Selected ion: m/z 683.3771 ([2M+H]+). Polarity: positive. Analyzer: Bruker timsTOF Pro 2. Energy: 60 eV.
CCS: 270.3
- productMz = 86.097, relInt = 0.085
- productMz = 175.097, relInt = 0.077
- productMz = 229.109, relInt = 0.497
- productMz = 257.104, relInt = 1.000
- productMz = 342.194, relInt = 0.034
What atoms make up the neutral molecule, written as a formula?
C18H23N5O2
Tentative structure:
[nH]1c(NC(=O)C2CC(=O)N(CC(C)C)C2)nnc1-c1ccc(C)cc1
